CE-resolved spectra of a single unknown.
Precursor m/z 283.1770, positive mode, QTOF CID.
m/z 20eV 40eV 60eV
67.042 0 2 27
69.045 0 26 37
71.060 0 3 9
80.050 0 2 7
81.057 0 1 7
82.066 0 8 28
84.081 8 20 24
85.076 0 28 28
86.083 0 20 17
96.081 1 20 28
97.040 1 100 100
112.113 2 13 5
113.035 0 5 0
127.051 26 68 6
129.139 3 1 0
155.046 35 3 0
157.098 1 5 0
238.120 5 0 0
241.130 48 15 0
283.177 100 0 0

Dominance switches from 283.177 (C13H23N4O3+) to 97.040 (C4H5N2O+) across the collision energy range.
- Note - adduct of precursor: [M+H]+
- Write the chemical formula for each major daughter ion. 241.130 C10H17N4O3+, 155.046 C6H7N2O3+, 127.051 C5H7N2O2+, 112.113 C7H14N+, 97.040 C4H5N2O+, 96.081 C6H10N+, 86.083 C4H10N2+, 85.076 C4H9N2+
- What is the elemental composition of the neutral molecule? C13H22N4O3
- What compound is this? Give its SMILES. C(OCC(=O)N1CC(C)C(N(C)C)C1)c1nc(C)no1
